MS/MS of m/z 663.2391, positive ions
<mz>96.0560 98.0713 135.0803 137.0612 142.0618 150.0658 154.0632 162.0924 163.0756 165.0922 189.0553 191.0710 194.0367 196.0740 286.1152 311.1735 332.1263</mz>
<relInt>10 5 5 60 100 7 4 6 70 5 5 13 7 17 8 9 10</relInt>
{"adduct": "[2M+H]+", "formula": "C16H17N3O5", "smiles": "COc1ccc2c(c1)OCC(C(=O)Nc1cnn(CC(=O)O)c1)C2", "instrument": "Bruker timsTOF Pro 2", "collision_energy": "60 eV", "ccs": "248.1"}
